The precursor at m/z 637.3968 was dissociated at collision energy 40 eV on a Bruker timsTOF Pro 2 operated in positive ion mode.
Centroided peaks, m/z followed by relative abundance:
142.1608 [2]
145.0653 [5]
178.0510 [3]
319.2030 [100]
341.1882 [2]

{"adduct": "[2M+H]+", "formula": "C18H26N2O3", "smiles": "N(C(C)=O)c1ccc(O)c(C(=O)N2CCCC2CCC(C)C)c1", "name": "N-{4-hydroxy-3-[2-(3-methylbutyl)pyrrolidine-1-carbonyl]phenyl}acetamide"}
